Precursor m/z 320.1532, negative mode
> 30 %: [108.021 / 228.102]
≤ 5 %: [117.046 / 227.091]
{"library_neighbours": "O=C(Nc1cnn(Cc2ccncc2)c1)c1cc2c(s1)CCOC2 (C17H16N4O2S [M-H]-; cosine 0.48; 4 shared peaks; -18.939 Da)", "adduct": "[M-H]-", "formula": "C18H19N5O", "fragments": "228.102 C12H12N4O-, 117.046 C7H5N2-, 108.021 C4H2N3O-", "smiles": "c1c(C(=O)Nc2cnn(Cc3ccncc3)c2)cccc1N(C)C", "instrument": "Bruker timsTOF Pro 2", "collision_energy": "40 eV", "ccs": "190.1"}
